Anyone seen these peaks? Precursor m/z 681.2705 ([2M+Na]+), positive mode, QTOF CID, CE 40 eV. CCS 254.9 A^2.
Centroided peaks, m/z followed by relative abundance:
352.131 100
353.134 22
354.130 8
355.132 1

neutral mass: 329.1409
formula: C14H23N3O4S
